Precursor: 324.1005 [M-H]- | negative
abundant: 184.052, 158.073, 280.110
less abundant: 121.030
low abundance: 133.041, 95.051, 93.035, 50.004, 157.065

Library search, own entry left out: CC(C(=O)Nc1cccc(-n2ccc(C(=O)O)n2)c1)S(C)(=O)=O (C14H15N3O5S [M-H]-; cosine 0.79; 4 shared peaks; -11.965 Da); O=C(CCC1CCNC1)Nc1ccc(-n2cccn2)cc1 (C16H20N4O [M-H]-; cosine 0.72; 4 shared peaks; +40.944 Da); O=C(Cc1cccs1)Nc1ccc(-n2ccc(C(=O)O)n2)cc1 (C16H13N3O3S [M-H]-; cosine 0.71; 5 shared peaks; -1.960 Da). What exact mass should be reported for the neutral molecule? 325.1063. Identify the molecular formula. C17H15N3O4. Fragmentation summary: 280.110 C16H14N3O2-; 184.052 C10H6N3O-; 158.073 C9H8N3-; 121.030 C7H5O2-; 95.051 C6H7O-; 93.035 C6H5O-. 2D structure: Cc1ccc(CC(=O)Nc2cccc(-n3ccc(C(=O)O)n3)c2)o1. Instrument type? Orbitrap ID-X. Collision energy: 30% (normalized).
